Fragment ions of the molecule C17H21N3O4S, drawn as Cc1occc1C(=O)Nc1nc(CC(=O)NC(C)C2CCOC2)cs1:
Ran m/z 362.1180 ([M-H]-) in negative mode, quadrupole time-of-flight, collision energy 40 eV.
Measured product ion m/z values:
81.0340 23
107.0245 20
113.0175 467
141.0013 186
149.0359 998
187.0515 68
221.0396 999
